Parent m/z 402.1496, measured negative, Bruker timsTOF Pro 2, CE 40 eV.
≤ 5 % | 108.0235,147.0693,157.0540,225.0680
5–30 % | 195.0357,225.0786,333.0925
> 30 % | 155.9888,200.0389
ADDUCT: [M-H]-
FORMULA: C20H25N3O4S
SMILES: CN(C)S(=O)(=O)c1ccc(N2CCOCC2)c(C(=O)NCc2ccccc2)c1
